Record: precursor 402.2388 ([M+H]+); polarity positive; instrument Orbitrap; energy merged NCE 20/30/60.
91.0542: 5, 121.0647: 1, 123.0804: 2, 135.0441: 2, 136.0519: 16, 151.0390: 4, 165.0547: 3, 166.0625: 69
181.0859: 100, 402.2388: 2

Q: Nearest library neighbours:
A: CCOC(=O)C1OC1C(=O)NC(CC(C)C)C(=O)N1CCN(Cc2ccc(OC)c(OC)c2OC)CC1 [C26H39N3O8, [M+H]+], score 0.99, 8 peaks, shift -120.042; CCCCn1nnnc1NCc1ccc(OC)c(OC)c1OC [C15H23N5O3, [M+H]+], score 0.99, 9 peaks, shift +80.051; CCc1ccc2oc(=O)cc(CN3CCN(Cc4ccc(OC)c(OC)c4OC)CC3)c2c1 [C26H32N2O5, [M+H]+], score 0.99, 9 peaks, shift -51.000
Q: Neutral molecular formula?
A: C22H31N3O4
Q: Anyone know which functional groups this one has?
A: amide, methoxy, tertiary amine, benzene ring, piperazine
Q: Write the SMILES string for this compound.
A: c1cc(CN2CCN(C(=O)Cn3c(C)ccc3C)CC2)c(OC)c(OC)c1OC
